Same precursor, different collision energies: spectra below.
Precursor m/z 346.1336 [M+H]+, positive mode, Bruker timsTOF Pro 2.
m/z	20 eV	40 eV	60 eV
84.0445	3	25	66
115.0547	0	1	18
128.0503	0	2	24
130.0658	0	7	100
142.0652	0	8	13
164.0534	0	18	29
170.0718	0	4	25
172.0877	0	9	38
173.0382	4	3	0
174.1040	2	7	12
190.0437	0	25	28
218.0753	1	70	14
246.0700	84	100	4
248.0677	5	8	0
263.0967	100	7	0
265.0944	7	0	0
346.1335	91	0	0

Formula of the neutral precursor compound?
C16H19N5O2S
Deduced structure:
CCc1ccccc1-n1cnnc1SCC(=O)NC1CNC(=O)C1
